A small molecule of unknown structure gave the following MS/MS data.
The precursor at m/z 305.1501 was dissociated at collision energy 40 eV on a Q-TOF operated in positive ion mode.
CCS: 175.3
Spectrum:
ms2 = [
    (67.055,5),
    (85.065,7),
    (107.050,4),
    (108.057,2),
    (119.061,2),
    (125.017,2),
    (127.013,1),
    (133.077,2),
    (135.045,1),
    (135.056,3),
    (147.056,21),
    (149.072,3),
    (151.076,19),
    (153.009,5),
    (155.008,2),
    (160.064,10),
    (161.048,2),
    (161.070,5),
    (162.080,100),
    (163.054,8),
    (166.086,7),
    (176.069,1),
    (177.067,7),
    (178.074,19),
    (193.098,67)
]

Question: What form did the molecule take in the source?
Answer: [M+H]+
Question: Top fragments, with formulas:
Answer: 193.098 C10H13N2O2+; 162.080 C9H10N2O+; 147.056 C8H7N2O+
Question: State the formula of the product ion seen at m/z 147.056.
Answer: C8H7N2O+
Question: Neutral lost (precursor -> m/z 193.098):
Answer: C6H8O2
Question: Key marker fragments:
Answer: 107.050 = hydroxybenzyl
Question: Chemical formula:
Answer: C16H20N2O4
Question: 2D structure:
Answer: COc1ccc(Cc2noc(C3CCOCC3)n2)cc1OC
